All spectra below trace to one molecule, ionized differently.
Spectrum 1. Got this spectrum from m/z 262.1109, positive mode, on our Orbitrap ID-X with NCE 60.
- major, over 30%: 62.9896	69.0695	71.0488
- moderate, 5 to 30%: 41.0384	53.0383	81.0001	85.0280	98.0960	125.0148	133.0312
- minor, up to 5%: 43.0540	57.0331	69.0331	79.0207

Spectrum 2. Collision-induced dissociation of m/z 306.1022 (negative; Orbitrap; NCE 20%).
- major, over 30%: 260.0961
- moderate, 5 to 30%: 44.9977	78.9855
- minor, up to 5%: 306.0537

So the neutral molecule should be 261.1036 from 262.1109 as [M+H]+; 261.1040 from 306.1022 as [M+HCOO]-.
Top-ranked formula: C11H19NO4S
Which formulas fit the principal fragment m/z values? from the [M+HCOO]- precursor, 260.0961 C11H18NO4S-; 78.9855 CH3O2S-
Putative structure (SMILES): CS(=O)(=O)CC1(C(=O)NC2CCCC2)COC1
